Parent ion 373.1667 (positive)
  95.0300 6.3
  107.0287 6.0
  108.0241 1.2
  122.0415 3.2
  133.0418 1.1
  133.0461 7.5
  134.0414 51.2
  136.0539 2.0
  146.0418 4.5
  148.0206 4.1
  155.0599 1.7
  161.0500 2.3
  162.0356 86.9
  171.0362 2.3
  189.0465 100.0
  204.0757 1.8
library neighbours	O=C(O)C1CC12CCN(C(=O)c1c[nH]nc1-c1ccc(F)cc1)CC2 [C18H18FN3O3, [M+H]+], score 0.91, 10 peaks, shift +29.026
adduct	[M+H]+
candidate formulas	C17H23F3N4S (-0.3 ppm), C19H21FN4O3 (-0.9 ppm), C14H22ClFN8O (+1.4 ppm), C19H21F5N2 (-8.2 ppm), C16H25FN4O3S (-10.0 ppm); 85 CHNOPSFCl formulas within 10 ppm
formula	C19H21FN4O3
smiles	CC(C)(C)OCc1cc(CNC(=O)c2c[nH]nc2-c2ccc(F)cc2)no1
instrument	Bruker timsTOF Pro 2
collision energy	60 eV
ccs	271.3
